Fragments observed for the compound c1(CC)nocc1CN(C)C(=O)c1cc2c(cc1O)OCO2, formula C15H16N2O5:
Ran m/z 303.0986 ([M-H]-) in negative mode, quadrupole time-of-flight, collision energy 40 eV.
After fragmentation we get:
High (>30%): 108.0220 [C6H4O2-]; 109.0297 [C6H5O2-]; 165.0438; 194.0467 [C9H8NO4-]
Mid (5-30%): 95.0140 [C5H3O2-]; 107.0138 [C6H3O2-]; 135.0093 [C7H3O3-]; 136.0411 [C7H6NO2-]; 137.0248 [C7H5O3-]; 163.0038 [C8H3O4-]; 164.0352 [C8H6NO3-]; 192.0302 [C9H6NO4-]
Low (<5%): 79.0189 [C5H3O-]; 93.0349 [C6H5O-]; 136.0170 [C7H4O3-]
